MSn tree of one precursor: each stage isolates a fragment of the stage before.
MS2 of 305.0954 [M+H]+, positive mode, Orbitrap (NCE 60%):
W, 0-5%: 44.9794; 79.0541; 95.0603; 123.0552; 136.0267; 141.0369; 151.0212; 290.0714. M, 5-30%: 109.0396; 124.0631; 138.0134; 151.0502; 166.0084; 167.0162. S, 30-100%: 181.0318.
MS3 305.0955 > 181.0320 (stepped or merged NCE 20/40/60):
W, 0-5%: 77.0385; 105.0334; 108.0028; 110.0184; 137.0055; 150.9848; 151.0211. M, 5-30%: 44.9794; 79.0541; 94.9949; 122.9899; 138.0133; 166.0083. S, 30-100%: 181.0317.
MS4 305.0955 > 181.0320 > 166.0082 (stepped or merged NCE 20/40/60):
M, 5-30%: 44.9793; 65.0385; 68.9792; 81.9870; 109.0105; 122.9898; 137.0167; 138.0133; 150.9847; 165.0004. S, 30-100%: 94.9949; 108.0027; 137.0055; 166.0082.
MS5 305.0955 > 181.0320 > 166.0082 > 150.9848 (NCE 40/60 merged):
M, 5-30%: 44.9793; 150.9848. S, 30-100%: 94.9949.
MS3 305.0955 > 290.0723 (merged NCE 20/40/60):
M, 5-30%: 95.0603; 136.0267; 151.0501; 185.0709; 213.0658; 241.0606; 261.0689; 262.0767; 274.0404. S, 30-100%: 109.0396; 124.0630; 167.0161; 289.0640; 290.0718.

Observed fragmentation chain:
C15H17N2O3S+ -(C6H8N2O)-> C9H9O2S+ -(CH3)-> C8H6O2S+ -(CH3)-> C7H3O2S+
C15H17N2O3S+ -(CH3)-> C14H14N2O3S+
Formula: C15H16N2O3S
Smiles: COc1ccc(NC(=O)c2ccc(SC)cc2OC)cn1
